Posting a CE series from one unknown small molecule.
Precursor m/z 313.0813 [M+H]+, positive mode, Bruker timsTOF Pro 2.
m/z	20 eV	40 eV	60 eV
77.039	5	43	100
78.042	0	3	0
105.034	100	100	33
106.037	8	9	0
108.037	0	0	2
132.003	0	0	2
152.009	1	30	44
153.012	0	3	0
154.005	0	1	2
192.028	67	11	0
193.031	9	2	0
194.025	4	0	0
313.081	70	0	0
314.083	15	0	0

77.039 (C6H5+) becomes the base peak at high energy, while 105.034 (C7H5O+) holds that role at low energy.
Question: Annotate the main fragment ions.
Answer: 192.028 C10H7FNS+; 105.034 C7H5O+; 77.039 C6H5+
Question: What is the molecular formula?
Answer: C17H13FN2OS
Question: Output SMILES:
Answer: O=C(NCc1nc(-c2ccccc2F)cs1)c1ccccc1
